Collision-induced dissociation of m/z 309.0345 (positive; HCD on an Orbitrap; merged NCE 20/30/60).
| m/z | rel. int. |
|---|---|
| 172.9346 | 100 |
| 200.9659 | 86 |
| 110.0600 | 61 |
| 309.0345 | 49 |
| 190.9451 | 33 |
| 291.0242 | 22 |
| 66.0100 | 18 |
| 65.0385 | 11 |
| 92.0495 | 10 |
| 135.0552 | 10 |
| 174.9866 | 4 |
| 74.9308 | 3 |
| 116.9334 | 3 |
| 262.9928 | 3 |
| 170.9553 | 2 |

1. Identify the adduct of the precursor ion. [M+H]+
2. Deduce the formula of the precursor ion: C12H14BrN4O+
3. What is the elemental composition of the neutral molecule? C12H13BrN4O
4. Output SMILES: CCn1ncc(Br)c1C(=O)NCc1ccccn1
